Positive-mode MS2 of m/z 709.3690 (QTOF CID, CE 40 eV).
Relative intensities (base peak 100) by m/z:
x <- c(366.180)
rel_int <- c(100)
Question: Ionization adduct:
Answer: [2M+Na]+
Question: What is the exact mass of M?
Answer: 343.1896
Question: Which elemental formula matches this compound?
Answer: C19H25N3O3
